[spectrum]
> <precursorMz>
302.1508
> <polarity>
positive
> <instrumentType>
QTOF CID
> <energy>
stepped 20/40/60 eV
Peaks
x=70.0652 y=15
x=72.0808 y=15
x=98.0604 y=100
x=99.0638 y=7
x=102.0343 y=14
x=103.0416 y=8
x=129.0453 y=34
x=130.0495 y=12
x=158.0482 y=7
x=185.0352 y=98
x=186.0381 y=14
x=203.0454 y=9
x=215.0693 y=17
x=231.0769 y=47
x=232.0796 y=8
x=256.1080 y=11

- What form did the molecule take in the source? [M+H]+
- Suggest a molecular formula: C16H19N3O3
- Best-matching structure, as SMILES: C=CCN(C)C(=O)Nc1c(C(=O)OCC)[nH]c2ccccc12
- Exam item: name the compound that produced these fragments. ethyl 3-{[methyl(prop-2-en-1-yl)carbamoyl]amino}-1H-indole-2-carboxylate
